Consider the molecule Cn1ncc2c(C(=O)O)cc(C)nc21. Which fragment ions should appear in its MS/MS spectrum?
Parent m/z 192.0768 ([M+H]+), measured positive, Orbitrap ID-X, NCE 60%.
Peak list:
105.0443 100, 65.0383 50, 92.0491 50, 80.0491 44, 78.0335 43, 106.0522 37, 53.0383 29, 133.0630 28 = C7H7N3+, 146.0708 26 = C8H8N3+, 90.0334 25, 119.0598 24, 104.0492 21
